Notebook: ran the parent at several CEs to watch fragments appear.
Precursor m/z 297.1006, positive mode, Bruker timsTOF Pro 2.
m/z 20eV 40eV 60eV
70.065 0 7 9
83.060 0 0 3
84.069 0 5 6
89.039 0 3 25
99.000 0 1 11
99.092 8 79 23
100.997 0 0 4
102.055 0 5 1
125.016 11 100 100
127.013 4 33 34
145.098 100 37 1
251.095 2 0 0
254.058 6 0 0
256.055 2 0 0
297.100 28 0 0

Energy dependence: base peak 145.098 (C6H13N2O2+) at low CE -> 125.016 (C7H6Cl+) at high CE.
{"adduct": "[M+H]+", "fragments": "145.098 C6H13N2O2+, 125.016 C7H6Cl+, 99.092 C5H11N2+, 89.039 C7H5+", "formula": "C14H17ClN2O3", "smiles": "O=C(O)CN1CCN(C(=O)Cc2ccccc2Cl)CC1", "name": "2-{4-[2-(2-chlorophenyl)acetyl]piperazin-1-yl}acetic acid"}
